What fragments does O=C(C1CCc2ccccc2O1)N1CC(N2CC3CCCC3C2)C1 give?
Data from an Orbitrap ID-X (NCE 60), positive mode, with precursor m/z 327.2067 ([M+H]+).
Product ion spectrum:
intense (>30%): 150.1276
moderate (5-30%): 56.0492; 70.0648; 81.0696; 95.0853; 105.0696; 124.1119; 133.0647
